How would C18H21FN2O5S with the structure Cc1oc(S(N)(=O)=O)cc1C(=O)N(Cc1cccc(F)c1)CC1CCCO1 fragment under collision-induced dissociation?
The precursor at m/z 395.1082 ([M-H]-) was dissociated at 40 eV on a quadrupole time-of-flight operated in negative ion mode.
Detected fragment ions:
ABUNDANT [>30%]: 79.9819	189.0654	77.9662	274.1257	143.9757
LESS ABUNDANT [5-30%]: 316.1350	231.0705	250.1242
CCS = 197.9
